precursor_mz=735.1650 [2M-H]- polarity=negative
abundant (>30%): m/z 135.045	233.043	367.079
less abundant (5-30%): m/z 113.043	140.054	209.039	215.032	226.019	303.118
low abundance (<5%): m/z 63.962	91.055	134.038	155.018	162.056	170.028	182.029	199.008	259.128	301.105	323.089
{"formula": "C16H20N2O4S2", "fragments": "367.079 C16H19N2O4S2-, 215.032 C8H11N2OS2-, 135.045 C8H7O2-", "smiles": "CC(C)(C)c1csc(CNS(=O)(=O)Cc2ccc(C(=O)O)cc2)n1", "instrument": "Bruker timsTOF Pro 2", "collision_energy": "60 eV", "ccs": "260.5"}
